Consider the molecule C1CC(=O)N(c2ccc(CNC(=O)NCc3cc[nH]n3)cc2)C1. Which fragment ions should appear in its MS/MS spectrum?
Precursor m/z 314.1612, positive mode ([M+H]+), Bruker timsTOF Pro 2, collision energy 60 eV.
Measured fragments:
intense, above 30% of base peak: [81.0454,106.0656]
moderate, 5-30%: [69.0344,118.0656,119.0734,131.0860,144.0811,174.0916]
